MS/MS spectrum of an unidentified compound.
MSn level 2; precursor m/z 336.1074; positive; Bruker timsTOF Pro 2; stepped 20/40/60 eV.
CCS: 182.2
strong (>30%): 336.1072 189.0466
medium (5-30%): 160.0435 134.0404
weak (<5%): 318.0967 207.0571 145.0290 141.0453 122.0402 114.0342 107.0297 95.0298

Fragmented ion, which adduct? [M+H]+. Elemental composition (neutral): C15H12F3N5O. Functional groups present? amide; benzene ring; pyrazole; aryl fluoride. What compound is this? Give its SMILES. c1(F)ccccc1-n1ccc(C(=O)Nc2cnn(CC(F)F)c2)n1.
